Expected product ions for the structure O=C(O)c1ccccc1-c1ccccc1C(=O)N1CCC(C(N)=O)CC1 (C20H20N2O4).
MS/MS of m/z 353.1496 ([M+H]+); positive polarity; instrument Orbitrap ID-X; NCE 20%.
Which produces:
> 112.0755|365 [C6H10NO+]
> 127.0864|83 [C6H11N2O+]
> 129.1020|59 [C6H13N2O+]
> 155.0812|237 [C7H11N2O2+]
> 173.0920|114
> 181.0647|374 [C13H9O+]
> 209.0600|23 [C14H9O2+]
> 225.0545|65 [C14H9O3+]
> 335.1385|1000 [C20H19N2O3+]
> 353.1486|67 [C20H21N2O4+]
